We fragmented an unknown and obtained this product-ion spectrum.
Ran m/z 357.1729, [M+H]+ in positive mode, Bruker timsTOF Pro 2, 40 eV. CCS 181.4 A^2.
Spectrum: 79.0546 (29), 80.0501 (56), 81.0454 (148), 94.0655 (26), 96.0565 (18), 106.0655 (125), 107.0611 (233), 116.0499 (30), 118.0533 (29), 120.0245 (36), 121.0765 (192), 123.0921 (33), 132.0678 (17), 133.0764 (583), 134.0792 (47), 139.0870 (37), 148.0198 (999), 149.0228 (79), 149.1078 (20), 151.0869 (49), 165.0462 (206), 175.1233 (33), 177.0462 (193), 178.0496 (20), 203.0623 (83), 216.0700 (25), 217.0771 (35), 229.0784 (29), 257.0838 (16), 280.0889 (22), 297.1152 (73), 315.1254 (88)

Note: [M+H]+ assumed; M = 357.1729 - 1.0073 = 356.1656 Da.
Mass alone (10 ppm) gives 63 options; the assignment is C19H21FN4O2, error +2.2 ppm, RDBE 11.
Assign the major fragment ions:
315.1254 C16H16FN4O2+, loss of propene (C3H6)
177.0462 C9H6FN2O+, loss of C10H16N2O
165.0462 C8H6FN2O+, loss of C11H16N2O
148.0198 C8H3FNO+, loss of C11H19N3O
133.0764 C8H9N2+, loss of C11H13FN2O2
121.0765 C7H9N2+, loss of C12H13FN2O2
106.0655 C7H8N+, loss of C12H14FN3O2
These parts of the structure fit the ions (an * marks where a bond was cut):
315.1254 *n1cc(C2CN(C(=O)c3cccc(F)c3C#N)CC2CO)cn1
165.0462 *N(*)C(=O)c1cccc(F)c1C#N
148.0198 *C(=O)c1cccc(F)c1C#N
133.0764 *CC(*)c1cnn(C(C)C)c1
Final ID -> CC(C)n1cc(C2CN(C(=O)c3cccc(F)c3C#N)CC2CO)cn1 | C19H21FN4O2
